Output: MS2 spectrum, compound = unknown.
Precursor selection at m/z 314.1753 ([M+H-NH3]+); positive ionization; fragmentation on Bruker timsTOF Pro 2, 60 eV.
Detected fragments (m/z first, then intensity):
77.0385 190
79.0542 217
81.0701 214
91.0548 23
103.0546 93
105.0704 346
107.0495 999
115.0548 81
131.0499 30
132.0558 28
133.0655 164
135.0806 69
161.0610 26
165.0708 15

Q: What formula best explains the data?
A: C19H26N2O3
Q: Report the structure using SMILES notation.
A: CCOc1ccc(CC(CNC(=O)C2CC=CCC2)C(N)=O)cc1
